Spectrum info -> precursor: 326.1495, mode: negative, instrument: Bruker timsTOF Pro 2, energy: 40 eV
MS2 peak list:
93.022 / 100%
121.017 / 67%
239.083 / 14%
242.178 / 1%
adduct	[M-H]-
precursor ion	C18H20N3O3-
neutral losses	C4H9NO (morpholine) to 239.083
formula	C18H21N3O3
groups	amide, tertiary amine, benzene ring, pyridine, morpholine
smiles	c1(C(CN2CCOCC2)NC(=O)c2ccc(O)nc2)ccccc1
